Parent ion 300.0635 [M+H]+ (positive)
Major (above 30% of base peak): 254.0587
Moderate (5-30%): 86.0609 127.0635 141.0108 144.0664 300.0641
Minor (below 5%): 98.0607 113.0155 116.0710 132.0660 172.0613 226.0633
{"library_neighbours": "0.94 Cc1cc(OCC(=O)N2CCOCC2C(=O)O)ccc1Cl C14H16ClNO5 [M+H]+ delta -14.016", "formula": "C13H14ClNO5", "smiles": "O=C(O)C1COCCN1C(=O)COc1ccccc1Cl", "instrument": "Bruker timsTOF Pro 2", "collision_energy": "20 eV", "ccs": "163.5"}
